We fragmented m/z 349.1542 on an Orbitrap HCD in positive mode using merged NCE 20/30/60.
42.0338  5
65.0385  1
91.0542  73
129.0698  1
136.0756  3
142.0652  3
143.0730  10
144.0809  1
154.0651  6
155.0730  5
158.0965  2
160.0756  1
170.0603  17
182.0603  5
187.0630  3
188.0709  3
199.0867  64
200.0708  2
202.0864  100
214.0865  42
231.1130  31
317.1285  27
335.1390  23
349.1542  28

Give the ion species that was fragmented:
[M+H]+
Which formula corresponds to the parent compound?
C21H20N2O3
Assign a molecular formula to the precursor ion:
C21H21N2O3+
Anything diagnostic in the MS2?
91.0542 = benzyl/tropylium
Tentative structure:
COC(=O)c1ccc2[nH]c3c(c2c1)CCN(C(=O)Cc1ccccc1)C3
